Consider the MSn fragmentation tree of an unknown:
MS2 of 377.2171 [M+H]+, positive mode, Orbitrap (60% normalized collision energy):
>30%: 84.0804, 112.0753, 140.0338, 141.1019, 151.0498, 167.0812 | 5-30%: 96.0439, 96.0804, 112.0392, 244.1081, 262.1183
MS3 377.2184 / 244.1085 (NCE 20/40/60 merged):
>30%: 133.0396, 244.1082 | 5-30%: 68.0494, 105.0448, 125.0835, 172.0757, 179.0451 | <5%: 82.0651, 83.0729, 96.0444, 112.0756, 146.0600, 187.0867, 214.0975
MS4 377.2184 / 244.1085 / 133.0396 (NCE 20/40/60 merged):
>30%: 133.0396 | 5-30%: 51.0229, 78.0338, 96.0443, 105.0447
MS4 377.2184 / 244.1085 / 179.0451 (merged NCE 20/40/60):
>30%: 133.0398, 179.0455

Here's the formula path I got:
C19H29N4O4+, minus C6H15NO2 gives C13H14N3O2+, minus C6H9NO gives C7H5N2O+
1. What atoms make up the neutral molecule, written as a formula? C19H28N4O4
2. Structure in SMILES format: CC1CN(CC2CCCN2C(=O)CNC(=O)c2ncccc2O)CC(C)O1
